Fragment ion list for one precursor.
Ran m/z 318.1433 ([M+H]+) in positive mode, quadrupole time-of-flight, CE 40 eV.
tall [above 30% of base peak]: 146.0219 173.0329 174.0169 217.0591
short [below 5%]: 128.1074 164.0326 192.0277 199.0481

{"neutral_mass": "317.1351", "precursor_ion": "C14H19F3N3O2+", "formula": "C14H18F3N3O2", "smiles": "c1nc(C(=O)NCCN2CCOCC2C)ccc1C(F)(F)F"}
